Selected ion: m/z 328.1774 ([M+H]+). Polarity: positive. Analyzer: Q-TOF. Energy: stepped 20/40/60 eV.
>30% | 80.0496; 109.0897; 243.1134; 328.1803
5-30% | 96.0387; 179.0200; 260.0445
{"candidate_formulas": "C17H21N5O2 (+1.8 ppm), C12H27FN3O4P (-6.7 ppm), C10H26FN7S2 (+8.0 ppm); 30 CHNOPSFCl formulas within 10 ppm", "formula": "C17H21N5O2", "fragments": "243.1134 C14H15N2O2+; 109.0897 C7H11N+; 80.0496 C5H6N+", "rdbe": "10", "smiles": "COC1CN(CCOc2ccc(C#N)cc2)CC1c1cn(C)nn1", "name": "4-{2-[(3S,4S)-3-methoxy-4-(1-methyl-1H-1,2,3-triazol-4-yl)pyrrolidin-1-yl]ethoxy}benzonitrile"}
